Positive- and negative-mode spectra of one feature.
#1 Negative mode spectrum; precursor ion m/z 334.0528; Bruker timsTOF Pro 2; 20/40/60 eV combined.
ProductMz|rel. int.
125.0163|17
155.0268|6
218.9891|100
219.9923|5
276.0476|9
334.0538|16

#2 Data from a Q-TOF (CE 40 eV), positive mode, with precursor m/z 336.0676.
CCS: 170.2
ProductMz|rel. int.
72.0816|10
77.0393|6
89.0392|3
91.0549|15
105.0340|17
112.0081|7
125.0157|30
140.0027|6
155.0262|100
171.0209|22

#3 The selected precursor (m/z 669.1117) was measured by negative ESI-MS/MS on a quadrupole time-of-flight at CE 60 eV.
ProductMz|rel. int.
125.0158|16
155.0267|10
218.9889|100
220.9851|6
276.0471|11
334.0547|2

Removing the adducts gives 335.0601 from 334.0528 as [M-H]-, 335.0603 from 336.0676 as [M+H]+, 335.0595 from 669.1117 as [2M-H]-.
{"formula": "C13H18ClNO5S", "fragments": "from the [M+H]+ precursor, 155.0262 C8H8ClO+; 125.0157 C7H6Cl+; 105.0340 C7H5O+; 91.0549 C7H7+; 72.0816 C4H10N+", "smiles": "CCCN(CC(=O)O)S(=O)(=O)c1cc(Cl)c(OC)cc1C", "name": "2-(N-propyl-5-chloro-4-methoxy-2-methylbenzenesulfonamido)acetic acid"}
